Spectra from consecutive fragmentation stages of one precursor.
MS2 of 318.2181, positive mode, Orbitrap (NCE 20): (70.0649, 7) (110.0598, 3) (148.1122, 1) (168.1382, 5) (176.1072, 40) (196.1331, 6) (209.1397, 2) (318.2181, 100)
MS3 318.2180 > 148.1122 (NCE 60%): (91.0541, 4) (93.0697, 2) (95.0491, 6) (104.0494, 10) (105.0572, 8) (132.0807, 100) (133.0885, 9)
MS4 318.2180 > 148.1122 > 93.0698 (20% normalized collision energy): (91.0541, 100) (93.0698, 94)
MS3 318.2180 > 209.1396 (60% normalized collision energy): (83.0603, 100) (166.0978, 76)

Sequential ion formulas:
C18H28N3O2+ -(C8H14N2O2)-> C10H14N+ -(C3H5N)-> C7H9+
How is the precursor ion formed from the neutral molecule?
[M+H]+
Which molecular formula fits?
C18H27N3O2
Proposed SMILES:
CC(C)c1ccc(C(=O)N2CCCN(C(C)=O)CC2)c(CC)n1
